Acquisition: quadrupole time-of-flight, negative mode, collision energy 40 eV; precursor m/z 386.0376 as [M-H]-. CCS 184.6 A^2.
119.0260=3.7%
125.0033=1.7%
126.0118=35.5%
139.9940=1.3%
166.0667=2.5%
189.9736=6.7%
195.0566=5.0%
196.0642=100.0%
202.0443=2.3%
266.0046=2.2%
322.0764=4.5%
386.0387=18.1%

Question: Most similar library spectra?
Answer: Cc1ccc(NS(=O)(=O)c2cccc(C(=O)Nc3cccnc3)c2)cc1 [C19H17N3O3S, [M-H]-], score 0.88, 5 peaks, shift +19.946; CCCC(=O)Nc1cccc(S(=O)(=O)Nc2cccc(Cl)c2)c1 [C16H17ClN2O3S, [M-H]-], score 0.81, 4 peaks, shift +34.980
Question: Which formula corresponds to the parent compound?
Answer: C18H14ClN3O3S
Question: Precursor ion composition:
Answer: C18H13ClN3O3S-
Question: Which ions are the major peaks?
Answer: 195.0566 C12H7N2O-, 189.9736 C6H5ClNO2S-, 126.0118 C6H5ClN-, 119.0260 C6H3N2O-
Question: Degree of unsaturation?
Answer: 13
Question: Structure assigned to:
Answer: 3-[(3-chlorophenyl)sulfamoyl]-N-(pyridin-3-yl)benzamide
Question: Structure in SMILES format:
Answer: O=C(Nc1cccnc1)c1cccc(S(=O)(=O)Nc2cccc(Cl)c2)c1
